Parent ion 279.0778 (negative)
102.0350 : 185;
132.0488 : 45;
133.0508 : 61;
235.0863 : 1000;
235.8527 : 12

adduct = [M-H]-
formula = C16H12N2O3
smiles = N#Cc1cccc(C(=O)Nc2cccc(CC(=O)O)c2)c1
name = 2-[3-(3-cyanobenzamido)phenyl]acetic acid
instrument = Bruker timsTOF Pro 2
collision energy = 20/40/60 eV combined
ccs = 174.5
